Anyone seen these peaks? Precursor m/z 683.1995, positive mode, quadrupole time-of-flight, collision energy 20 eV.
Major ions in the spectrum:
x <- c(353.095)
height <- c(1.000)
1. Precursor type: [2M+Na]+
2. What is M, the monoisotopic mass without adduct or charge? 330.1050
3. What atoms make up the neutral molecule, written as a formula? C14H19FN2O4S
